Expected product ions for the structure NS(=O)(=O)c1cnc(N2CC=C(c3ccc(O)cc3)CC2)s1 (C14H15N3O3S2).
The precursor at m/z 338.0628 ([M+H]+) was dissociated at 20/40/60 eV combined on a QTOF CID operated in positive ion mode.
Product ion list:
intense [30-100%]: m/z 191.990
moderate [5-30%]: m/z 193.986 338.063 112.009
faint [0-5%]: m/z 113.017 164.980 111.001 84.998 86.006
Collision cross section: 183.2
